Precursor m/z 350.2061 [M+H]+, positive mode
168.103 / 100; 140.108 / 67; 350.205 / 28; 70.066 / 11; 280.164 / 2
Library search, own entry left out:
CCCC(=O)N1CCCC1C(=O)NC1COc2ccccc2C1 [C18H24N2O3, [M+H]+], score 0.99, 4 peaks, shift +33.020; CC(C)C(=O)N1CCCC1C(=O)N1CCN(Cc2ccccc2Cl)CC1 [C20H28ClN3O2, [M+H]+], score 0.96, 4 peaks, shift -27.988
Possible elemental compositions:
C16H26F3N3O2 (+3.2 ppm), C13H27N5O6 (+7.7 ppm), C16H32ClN3OS (+9.6 ppm); 29 CHNOPSFCl formulas within 10 ppm
Elemental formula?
C16H26F3N3O2
Which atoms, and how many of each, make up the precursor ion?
C16H27F3N3O2+
Which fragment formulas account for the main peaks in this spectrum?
168.103 C9H14NO2+, 140.108 C8H14NO+, 70.066 C4H8N+
Which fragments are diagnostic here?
70.066 = pyrrolinium (proline/pyrrolidine immonium)
Name:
1-{2-[4-(2,2,2-trifluoroethyl)-1,4-diazepane-1-carbonyl]pyrrolidin-1-yl}butan-1-one
Output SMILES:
CCCC(=O)N1CCCC1C(=O)N1CCCN(CC(F)(F)F)CC1
Instrument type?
Bruker timsTOF Pro 2
Which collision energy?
20 eV
Collision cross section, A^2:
171.6
